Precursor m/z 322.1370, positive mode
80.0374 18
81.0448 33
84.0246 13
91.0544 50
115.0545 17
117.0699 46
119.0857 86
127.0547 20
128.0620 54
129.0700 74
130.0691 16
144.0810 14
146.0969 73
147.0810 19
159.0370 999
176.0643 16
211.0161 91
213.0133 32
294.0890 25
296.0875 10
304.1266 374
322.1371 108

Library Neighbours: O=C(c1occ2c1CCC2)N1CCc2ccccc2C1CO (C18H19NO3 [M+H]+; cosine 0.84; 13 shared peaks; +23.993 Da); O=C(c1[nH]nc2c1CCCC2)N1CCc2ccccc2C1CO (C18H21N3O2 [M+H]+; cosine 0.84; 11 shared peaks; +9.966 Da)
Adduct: [M+H]+
Neutral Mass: 321.1289
Candidate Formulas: C16H17F2N3O2 (+2.6 ppm), C13H21ClF5N (+4.5 ppm), C11H17F6N3O (+6.7 ppm); 42 CHNOPSFCl formulas within 10 ppm
Formula: C16H17F2N3O2
Fragments: 304.1266 C16H16F2N3O+, 159.0370 C6H5F2N2O+, 119.0857 C9H11+
Rdbe: 9
Groups: amide; alcohol; benzene ring; pyrazole
Smiles: Cn1nc(C(=O)N2CCc3ccccc3C2CO)cc1C(F)F
Instrument: Bruker timsTOF Pro 2
Collision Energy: 20/40/60 eV combined
Ccs: 171.8
